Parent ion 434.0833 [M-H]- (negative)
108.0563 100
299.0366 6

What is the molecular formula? C18H22BrN5O3. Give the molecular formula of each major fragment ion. 108.0563 C5H6N3-. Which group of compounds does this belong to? Benzenoids > Benzene and substituted derivatives > N-phenylureas. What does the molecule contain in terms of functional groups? secondary amine, urea, benzene ring, morpholine, aryl bromide. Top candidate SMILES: Cc1cnc(NC(=O)Nc2cc(Br)c(C)cc2OCC2CNCCO2)cn1. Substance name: Rabusertib. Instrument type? Orbitrap ID-X. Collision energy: merged NCE 15/20/60.
